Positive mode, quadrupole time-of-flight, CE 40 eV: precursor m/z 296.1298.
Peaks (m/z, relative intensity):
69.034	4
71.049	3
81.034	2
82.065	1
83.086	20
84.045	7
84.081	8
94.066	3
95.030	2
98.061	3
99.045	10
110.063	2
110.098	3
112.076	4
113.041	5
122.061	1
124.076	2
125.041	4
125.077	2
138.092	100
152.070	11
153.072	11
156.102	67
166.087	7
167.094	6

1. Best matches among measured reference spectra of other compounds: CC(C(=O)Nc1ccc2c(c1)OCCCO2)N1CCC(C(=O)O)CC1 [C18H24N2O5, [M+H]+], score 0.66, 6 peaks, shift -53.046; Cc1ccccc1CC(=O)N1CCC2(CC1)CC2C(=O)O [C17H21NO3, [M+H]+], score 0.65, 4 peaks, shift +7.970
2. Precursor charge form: [M+H]+
3. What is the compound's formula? C15H18FNO4
4. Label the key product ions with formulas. 167.094 C9H13NO2+, 156.102 C8H14NO2+, 153.072 C9H10FO+, 152.070 C8H10NO2+, 113.041 C6H6FO+, 99.045 C5H7O2+, 84.081 C5H10N+, 84.045 C4H6NO+
5. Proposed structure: CC(C)(Oc1ccc(F)cc1)C(=O)NC1CC(C(=O)O)C1
